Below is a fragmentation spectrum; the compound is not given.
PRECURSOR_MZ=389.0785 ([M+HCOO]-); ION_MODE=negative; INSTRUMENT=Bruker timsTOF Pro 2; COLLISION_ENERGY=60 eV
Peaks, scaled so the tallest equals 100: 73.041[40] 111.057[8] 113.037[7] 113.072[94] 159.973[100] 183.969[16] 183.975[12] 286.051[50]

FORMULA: C14H18Cl2N4O2
SMILES: CNC(=O)NCC(=O)NC1CCN(c2ccc(Cl)cc2Cl)C1
